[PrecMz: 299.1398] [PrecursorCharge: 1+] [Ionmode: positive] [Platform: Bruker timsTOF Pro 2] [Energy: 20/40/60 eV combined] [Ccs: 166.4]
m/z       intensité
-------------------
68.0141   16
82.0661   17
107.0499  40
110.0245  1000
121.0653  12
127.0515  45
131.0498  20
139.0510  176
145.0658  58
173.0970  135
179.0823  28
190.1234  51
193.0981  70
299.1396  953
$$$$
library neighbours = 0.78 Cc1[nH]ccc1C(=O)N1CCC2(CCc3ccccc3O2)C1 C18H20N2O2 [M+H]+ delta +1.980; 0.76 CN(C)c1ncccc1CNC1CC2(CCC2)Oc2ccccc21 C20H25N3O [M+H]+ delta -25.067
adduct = [M+H]+
formula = C17H18N2O3
smiles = Cc1ocnc1C(=O)N1CCC2(CCc3ccccc3O2)C1
